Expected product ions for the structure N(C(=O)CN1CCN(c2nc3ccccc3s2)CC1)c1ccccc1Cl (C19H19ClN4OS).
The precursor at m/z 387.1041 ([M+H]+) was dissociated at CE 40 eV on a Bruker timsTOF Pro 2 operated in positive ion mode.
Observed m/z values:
80.0501 | 0.070
82.0656 | 0.199
136.0229 | 0.040
150.0376 | 0.048
151.0337 | 0.282
163.0334 | 0.026
175.0334 | 0.028
177.0491 | 1.000
189.0488 | 0.073
191.0523 | 0.021
201.0492 | 0.023
203.0650 | 0.175
232.0909 | 0.289
